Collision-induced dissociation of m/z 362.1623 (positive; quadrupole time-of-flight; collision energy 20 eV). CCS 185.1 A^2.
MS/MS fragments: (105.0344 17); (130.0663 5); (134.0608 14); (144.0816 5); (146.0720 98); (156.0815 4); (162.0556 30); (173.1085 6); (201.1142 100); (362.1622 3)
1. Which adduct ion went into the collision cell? [M+H]+
2. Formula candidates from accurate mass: C13H25F2NO8 (+0.6 ppm), C20H19N5O2 (+3.2 ppm), C10H25F2N7OS2 (+5.6 ppm), C19H23NO6 (+6.9 ppm), C13H24N5O5P (+9.7 ppm); 66 CHNOPSFCl formulas within 10 ppm
3. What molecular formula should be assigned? C20H19N5O2
4. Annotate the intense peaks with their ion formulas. 201.1142 C11H13N4+; 173.1085 C11H13N2+; 162.0556 C9H8NO2+; 146.0720 C8H8N3+; 134.0608 C8H8NO+; 105.0344 C7H5O+
5. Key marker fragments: 105.0344 = benzoyl
6. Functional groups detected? amide, benzene ring
7. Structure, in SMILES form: c1ccccc1C(=O)NCC(=O)N1CC(n2cc(-c3ccccc3)nn2)C1
8. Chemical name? N-{2-oxo-2-[3-(4-phenyl-1H-1,2,3-triazol-1-yl)azetidin-1-yl]ethyl}benzamide
